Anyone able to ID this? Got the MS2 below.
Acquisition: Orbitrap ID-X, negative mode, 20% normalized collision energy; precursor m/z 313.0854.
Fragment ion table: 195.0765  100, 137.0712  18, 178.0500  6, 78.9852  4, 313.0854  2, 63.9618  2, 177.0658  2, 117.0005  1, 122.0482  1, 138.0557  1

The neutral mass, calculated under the [M-H]- assumption, is 313.0854 + 1.0073 = 314.0927 Da.
Of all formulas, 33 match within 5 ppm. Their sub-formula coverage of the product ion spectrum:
C8H19ClN6O3S -0.4 ppm, 93%
C11H20F2N2O2S2 -2.4 ppm, 98%
C13H18N2O5S -3.1 ppm, 99%
C11H12F2N6O3 -3.9 ppm, 95%
C13H15FN2O6 +4.0 ppm, 95%
Rather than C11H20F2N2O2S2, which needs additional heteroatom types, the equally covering C13H18N2O5S is selected (-3.1 ppm, RDBE 6).
MS2 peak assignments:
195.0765 C9H11N2O3-, loss of C4H6O2S
178.0500 C9H8NO3-, loss of C4H9NO2S
137.0712 C7H9N2O-, loss of C6H8O4S
78.9852 CH3O2S-, loss of C12H14N2O3
Structural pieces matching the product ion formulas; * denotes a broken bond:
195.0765 *NC(=O)Cn1cc(OC)c(=O)cc1C
178.0500 *C(=O)Cn1cc(OC)c(=O)cc1C
Conclusion: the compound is COc1cn(CC(=O)NC2CCS(=O)(=O)C2)c(C)cc1=O, formula C13H18N2O5S.
